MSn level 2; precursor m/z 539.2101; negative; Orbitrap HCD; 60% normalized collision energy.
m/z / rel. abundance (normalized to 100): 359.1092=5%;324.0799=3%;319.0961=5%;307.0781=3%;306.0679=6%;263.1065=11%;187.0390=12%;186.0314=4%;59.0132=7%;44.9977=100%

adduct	[M+HCOO]-
formula	C26H32F2O7
fragments	59.0132 C2H3O2-; 44.9977 CHO2-
class	Lipids and lipid-like molecules > Steroids and steroid derivatives > Pregnane steroids
groups	ester, ketone, alcohol, steroid-type tetracycle
smiles	O(CC(=O)C12OC(C)(C)OC1CC1C3CC(F)C4=CC(=O)C=CC4(C)C3(F)C(O)CC12C)C(C)=O
name	fluocinonide
